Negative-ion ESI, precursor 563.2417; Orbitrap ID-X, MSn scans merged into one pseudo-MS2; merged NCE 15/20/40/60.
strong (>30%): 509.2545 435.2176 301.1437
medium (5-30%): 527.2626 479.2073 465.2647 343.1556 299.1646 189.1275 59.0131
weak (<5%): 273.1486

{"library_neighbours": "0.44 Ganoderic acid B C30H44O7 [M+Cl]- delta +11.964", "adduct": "[M+Cl]-", "formula": "C30H40O8", "class": "Steroids and steroid derivatives", "name": "Deacetyl ganoderic acid F", "smiles": "CC(CC(=O)CC(C)C1CC(=O)C2(C)C3=C(C(=O)C(O)C12C)C1(C)CCC(=O)C(C)(C)C1CC3=O)C(=O)O"}
